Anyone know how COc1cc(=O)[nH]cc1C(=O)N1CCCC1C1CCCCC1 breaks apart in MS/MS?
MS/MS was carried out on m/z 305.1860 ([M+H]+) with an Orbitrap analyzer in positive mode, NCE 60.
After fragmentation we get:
152.0342 100 C7H6NO3+
154.0498 44 C7H8NO3+
67.0540 31 C5H7+
81.0696 30 C6H9+
95.0853 28 C7H11+
152.1433 17 C10H18N+
125.0232 15
70.0649 14 C4H8N+
